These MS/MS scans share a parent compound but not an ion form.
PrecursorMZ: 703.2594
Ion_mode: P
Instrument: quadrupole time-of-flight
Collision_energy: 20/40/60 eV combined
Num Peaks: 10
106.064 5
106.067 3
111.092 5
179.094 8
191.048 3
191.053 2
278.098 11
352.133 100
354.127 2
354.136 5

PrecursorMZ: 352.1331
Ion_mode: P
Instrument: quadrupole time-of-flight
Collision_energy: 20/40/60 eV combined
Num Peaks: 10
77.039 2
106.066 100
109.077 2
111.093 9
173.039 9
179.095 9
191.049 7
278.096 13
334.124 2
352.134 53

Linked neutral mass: 351.1261 from 703.2594 as [2M+H]+, 351.1258 from 352.1331 as [M+H]+
- Molecular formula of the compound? C16H21N3O4S
- Assigned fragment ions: from the [2M+H]+ precursor, 352.133 C16H22N3O4S+; 111.092 C6H11N2+; 106.064 C7H8N+
- Propose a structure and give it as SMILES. c1c(S(=O)(=O)Nc2ccc(CC(C)C(=O)O)cc2)nc(C)n1CC
